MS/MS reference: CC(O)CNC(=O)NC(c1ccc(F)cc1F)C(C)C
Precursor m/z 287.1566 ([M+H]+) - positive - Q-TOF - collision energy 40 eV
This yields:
- LARGE [above 30% of base peak]: 127.036
- MEDIUM [5-30%]: 141.052
- SMALL [below 5%]: 76.077
